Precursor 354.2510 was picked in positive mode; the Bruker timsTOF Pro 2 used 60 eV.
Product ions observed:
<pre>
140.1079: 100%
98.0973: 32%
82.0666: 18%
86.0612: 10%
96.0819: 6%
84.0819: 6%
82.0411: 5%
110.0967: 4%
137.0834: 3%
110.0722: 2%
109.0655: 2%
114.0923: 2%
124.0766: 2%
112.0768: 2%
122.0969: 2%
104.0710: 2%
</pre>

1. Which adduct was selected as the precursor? [M+H]+
2. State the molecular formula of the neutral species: C17H31N5O3
3. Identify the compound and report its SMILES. CC(C)n1ncnc1CN1CC(COCC(=O)N(C)C)OC(C)(C)C1
